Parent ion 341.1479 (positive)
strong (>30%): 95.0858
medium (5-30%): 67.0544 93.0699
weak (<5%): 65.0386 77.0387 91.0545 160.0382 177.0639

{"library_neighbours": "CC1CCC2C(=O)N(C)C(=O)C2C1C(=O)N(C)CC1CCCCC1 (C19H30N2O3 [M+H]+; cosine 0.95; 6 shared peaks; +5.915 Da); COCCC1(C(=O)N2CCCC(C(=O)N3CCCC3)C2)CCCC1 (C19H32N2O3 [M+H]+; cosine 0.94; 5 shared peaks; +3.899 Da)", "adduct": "[M+H]+", "formula": "C17H19F3N2O2", "precursor_ion": "C17H20F3N2O2+", "fragments": "95.0858 C7H11+; 93.0699 C7H9+; 67.0544 C5H7+", "groups": "amide; benzene ring; trifluoromethyl", "smiles": "CC(=O)Nc1ccc(C(F)(F)F)cc1NC(=O)C1CC2CCC1C2", "instrument": "Bruker timsTOF Pro 2", "collision_energy": "60 eV", "ccs": "177.2"}
